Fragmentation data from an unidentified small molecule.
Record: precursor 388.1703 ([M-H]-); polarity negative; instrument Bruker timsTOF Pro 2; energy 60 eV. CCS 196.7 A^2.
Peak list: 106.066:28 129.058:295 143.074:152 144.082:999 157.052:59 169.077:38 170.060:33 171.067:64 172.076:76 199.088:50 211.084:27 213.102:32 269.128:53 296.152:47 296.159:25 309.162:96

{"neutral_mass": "389.1773", "formula": "C20H27N3O3S", "rdbe": "9", "smiles": "CCc1cccc2c(C(=O)N3CCOC4(CCS(=O)(=NC)CC4)C3)c[nH]c12"}
